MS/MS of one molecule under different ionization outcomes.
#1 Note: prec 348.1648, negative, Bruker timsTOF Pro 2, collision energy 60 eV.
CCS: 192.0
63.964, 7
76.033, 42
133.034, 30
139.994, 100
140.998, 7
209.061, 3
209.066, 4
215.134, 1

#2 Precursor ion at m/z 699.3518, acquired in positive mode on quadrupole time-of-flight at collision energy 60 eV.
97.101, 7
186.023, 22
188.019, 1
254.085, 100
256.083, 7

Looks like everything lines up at 349.1721 from 348.1648 as [M-H]-, 349.1723 from 699.3518 as [2M+H]+ neutral.
FORMULA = C19H27NO3S
FRAGMENTS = from the [M-H]- precursor, 209.066 C11H13O2S-, 139.994 C6H4O2S-, 133.034 C5H9O2S-, 76.033 C6H4-, 63.964 O2S-
SMILES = CC1(NC(=O)c2ccc(S(=O)(=O)C3CCCC3)cc2)CCCCC1
NAME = 4-(cyclopentanesulfonyl)-N-(1-methylcyclohexyl)benzamide
